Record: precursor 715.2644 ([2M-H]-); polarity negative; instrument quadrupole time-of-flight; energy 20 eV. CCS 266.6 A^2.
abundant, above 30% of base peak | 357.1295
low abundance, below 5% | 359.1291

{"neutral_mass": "358.1363", "formula": "C16H23FN2O4S"}
